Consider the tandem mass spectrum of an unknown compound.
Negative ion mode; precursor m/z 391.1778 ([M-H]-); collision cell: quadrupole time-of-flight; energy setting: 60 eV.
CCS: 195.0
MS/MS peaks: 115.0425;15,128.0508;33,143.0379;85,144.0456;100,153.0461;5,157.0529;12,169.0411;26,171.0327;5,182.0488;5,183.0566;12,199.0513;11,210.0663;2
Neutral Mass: 392.1848
Precursor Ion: C22H23N4O3-
Formula: C22H24N4O3
Groups: amide; phenol; benzene ring; pyridine; piperidine
Smiles: Cn1cccc1C1CCCCN1C(=O)CNC(=O)c1cnc2ccccc2c1O
